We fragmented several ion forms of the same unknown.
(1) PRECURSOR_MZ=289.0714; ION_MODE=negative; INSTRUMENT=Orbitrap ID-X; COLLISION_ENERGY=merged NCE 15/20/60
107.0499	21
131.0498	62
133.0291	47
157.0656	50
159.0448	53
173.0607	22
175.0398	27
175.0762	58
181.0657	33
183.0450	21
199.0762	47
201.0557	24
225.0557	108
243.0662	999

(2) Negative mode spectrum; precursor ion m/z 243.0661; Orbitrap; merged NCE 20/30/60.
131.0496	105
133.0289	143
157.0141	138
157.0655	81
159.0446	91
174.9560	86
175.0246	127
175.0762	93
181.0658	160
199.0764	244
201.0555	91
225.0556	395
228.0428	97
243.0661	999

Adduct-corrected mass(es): 244.0732 from 289.0714 as [M+HCOO]-; 244.0734 from 243.0661 as [M-H]-.
FORMULA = C14H12O4
FRAGMENTS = from the [M+HCOO]- precursor, 243.0662 C14H11O4-; 225.0557 C14H9O3-; 199.0762 C13H11O2-; 181.0657 C13H9O-; 133.0291 C8H5O2-
SMILES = c1(O)cccc(O)c1C=Cc1cc(O)cc(O)c1
NAME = Gnetol
